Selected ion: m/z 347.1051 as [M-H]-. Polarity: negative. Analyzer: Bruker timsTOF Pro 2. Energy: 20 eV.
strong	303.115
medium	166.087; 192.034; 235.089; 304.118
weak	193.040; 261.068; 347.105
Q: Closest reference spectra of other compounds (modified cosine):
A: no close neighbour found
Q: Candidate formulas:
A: C13H13F5N6 (+0.5 ppm), C17H17FN2O5 (+0.7 ppm), C20H16F4O (-3.9 ppm), C11H15F3N8S (+9.0 ppm); 98 CHNOPSFCl formulas within 10 ppm
Q: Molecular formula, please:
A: C17H17FN2O5
Q: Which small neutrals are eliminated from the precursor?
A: CO2 (carbon dioxide) to 303.115
Q: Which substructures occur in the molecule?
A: carboxylic acid; amide; benzene ring; furan; aryl fluoride
Q: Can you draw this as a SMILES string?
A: CC(C)N(CC(=O)Nc1ccc(F)cc1)C(=O)c1ccc(C(=O)O)o1
Q: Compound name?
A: 5-({[(4-fluorophenyl)carbamoyl]methyl}(propan-2-yl)carbamoyl)furan-2-carboxylic acid
